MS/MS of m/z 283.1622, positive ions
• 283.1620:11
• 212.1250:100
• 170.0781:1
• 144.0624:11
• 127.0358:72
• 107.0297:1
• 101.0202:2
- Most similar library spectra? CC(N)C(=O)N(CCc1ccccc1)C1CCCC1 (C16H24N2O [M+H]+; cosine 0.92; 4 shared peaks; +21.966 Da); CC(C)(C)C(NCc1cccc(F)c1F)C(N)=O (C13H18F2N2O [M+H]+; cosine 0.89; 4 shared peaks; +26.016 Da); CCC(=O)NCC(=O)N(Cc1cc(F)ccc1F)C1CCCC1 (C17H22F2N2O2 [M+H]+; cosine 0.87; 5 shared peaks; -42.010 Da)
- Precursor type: [M+H]+
- Candidate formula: C15H20F2N2O
- Which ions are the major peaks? 212.1250 C12H16F2N+, 144.0624 C7H8F2N+, 127.0358 C7H5F2+
- Connectivity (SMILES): CNCC(=O)N(Cc1cc(F)ccc1F)C1CCCC1
- Instrument: Bruker timsTOF Pro 2
- Which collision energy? stepped 20/40/60 eV
- Collision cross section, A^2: 168.9
